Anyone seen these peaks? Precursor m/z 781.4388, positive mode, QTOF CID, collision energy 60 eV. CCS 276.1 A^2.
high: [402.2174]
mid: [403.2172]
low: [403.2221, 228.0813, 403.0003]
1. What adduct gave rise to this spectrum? [2M+Na]+
2. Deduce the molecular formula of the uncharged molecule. C23H29N3O2
3. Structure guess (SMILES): CNC(=O)c1cccc(CCNC(=O)N2CCCC2c2c(C)cccc2C)c1
